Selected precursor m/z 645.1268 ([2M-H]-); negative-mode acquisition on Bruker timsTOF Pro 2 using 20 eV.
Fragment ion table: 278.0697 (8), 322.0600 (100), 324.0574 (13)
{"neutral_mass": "323.0673", "formula": "C14H14ClN3O4", "smiles": "Clc1cnc(C(C)C)nc1C(=O)NCc1ccc(C(=O)O)o1"}
